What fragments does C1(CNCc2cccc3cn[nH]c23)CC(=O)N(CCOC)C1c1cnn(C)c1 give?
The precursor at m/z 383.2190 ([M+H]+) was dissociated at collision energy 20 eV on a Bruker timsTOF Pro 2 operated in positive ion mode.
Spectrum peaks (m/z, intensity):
# >30%
131.061 / 308.152 / 383.221
# 5-30%
160.087 / 224.140
# <5%
142.086 / 190.098 / 192.114 / 253.167
Collision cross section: 187.1
